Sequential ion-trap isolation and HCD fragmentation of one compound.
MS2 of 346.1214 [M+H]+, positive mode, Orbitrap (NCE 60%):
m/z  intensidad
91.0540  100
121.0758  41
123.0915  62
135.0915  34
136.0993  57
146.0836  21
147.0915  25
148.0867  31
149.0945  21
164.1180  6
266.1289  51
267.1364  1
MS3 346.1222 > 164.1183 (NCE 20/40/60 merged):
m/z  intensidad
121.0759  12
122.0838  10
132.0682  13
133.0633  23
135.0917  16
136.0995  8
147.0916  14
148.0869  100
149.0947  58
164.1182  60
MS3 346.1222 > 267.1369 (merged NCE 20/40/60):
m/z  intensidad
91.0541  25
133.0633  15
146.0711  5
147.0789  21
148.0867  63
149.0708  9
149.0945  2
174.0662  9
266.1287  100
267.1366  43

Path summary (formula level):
C17H20N3O3S+ -(C8H6O3S)-> C9H14N3+
C17H20N3O3S+ -(CH3O2S)-> C16H17N3O+
FORMULA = C17H19N3O3S
SMILES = c1ccc(CC(=O)Nc2cc3c(cc2C)N(C)S(=O)(=O)N3C)cc1
